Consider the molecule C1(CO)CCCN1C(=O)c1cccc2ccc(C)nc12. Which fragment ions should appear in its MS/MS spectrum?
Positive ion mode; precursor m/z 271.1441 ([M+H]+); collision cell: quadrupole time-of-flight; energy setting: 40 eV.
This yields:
m/z	rel_int
84.082	3
115.055	22
142.066	43
170.061	100
253.135	2
CCS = 161.7
